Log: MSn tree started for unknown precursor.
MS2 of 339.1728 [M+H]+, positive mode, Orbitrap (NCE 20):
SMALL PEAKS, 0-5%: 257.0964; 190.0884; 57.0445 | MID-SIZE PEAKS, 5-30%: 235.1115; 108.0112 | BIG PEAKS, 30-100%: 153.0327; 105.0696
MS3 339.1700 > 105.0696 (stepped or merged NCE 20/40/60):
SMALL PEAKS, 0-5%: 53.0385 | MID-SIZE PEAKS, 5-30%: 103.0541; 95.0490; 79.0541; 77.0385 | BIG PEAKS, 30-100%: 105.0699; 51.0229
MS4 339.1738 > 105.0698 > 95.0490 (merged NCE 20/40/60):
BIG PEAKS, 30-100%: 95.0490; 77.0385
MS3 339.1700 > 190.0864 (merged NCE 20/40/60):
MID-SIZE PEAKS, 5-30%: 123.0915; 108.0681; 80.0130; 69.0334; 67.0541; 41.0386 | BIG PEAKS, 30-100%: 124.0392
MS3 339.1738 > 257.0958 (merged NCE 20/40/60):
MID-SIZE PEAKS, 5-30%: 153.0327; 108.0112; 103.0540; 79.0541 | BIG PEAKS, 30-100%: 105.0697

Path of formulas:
C17H27N2O3S+ -(C9H18N2O3S)-> C8H9+
C17H27N2O3S+ -(C6H10)-> C11H17N2O3S+
{"formula": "C17H26N2O3S", "smiles": "CC(NC(=O)CN(C1CCCCC1)S(C)(=O)=O)c1ccccc1"}
